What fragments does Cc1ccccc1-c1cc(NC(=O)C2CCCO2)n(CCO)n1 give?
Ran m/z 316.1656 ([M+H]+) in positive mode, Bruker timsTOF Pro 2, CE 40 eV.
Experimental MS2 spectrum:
strong (>30%): 218.129 [C12H16N3O+] 174.103 [C10H12N3+]
medium (5-30%): 71.050 [C4H7O+] 200.083 [C11H10N3O+] 244.109 [C13H14N3O2+] 288.171 [C16H22N3O2+] 200.119 [C12H14N3+] 201.103 [C12H13N2O+]
Collision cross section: 178.9
